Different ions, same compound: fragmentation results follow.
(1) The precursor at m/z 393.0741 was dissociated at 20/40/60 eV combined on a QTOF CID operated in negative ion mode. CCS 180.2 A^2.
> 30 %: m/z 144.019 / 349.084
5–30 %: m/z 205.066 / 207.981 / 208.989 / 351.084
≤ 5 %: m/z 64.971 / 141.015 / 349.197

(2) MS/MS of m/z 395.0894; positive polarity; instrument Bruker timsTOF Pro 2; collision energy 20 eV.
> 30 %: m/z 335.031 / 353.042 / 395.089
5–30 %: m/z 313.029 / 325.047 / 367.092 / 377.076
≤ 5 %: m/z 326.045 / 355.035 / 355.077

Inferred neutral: 394.0814 from 393.0741 as [M-H]-, 394.0821 from 395.0894 as [M+H]+
- Best-fit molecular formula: C15H17F3N2O5S
- Which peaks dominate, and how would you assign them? from the [M-H]- precursor, 349.084 C14H16F3N2O3S-; 208.989 C7H4F3O2S-; 207.981 C7H3F3O2S-; 205.066 C7H13N2O3S-; 144.019 C7H3F3-
- Which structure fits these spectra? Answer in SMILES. CC(C)N1CCN(S(=O)(=O)c2ccc(C(=O)O)c(C(F)(F)F)c2)CC1=O
